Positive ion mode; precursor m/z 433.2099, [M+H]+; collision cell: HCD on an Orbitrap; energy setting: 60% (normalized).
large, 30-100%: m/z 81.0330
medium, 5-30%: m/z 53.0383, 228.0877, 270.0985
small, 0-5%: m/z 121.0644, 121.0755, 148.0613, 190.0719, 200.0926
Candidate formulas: C22H24N8O2 (+0.9 ppm), C14H25F5N8O2 (+1.3 ppm), C27H29FN2S (-2.1 ppm); 72 CHNOPSFCl formulas within 5 ppm. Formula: C22H24N8O2. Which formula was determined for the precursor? C22H25N8O2+. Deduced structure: c1cc2nnc(CCC(=O)N3CCN(c4ccccn4)CC3)n2nc1NCc1ccco1.
